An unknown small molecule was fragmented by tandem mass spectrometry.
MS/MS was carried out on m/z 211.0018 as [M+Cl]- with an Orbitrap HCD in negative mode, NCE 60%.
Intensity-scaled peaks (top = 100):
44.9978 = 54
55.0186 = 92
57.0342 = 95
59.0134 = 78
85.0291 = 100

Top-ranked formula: C6H8O6. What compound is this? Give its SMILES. O=CC(O)C1OC(=O)C(O)C1O. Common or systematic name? D-Glucurono-3,6-lactone.
